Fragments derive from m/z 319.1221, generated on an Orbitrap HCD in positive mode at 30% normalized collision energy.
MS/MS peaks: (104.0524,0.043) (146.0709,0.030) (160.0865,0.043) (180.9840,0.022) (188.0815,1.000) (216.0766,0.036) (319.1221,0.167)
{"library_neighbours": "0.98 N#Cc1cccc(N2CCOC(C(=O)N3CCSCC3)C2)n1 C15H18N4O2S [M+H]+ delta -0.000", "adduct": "[M+H]+", "formula": "C15H18N4O2S", "groups": "amide, nitrile, thioether, pyridine, morpholine", "smiles": "N#Cc1cccnc1N1CCOC(C(=O)N2CCSCC2)C1"}
